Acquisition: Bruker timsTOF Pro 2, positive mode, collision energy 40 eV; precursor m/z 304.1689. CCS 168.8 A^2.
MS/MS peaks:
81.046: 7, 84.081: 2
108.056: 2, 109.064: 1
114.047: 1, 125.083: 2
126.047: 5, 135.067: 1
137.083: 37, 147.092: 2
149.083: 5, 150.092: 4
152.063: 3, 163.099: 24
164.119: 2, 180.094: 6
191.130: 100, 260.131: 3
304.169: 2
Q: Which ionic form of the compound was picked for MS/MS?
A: [M+H]+
Q: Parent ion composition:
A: C14H19FN7+
Q: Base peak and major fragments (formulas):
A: 191.130 C10H15N4+, 180.094 C9H11FN3+, 163.099 C8H11N4+, 152.063 C7H7FN3+, 149.083 C7H9N4+, 137.083 C6H9N4+, 126.047 C5H5FN3+, 81.046 C4H5N2+
Q: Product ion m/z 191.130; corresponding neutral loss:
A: C4H4FN3
Q: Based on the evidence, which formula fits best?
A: C14H18FN7
Q: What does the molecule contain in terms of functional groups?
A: aniline nitrogen; pyrrolidine; pyrimidine; aryl fluoride
Q: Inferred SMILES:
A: c1nc(F)cc(NCC2CCCN2c2cc(NC)ncn2)n1
